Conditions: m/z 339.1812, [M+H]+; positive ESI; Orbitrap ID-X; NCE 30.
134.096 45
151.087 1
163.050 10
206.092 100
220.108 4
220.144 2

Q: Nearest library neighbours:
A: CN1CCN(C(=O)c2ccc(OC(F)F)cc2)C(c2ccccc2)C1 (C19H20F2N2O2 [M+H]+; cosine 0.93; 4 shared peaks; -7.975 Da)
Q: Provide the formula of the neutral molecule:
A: C19H22N4O2
Q: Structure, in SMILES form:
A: CNC(=O)c1ccc(C(=O)N2CCN(C)CC2c2ccccc2)cn1
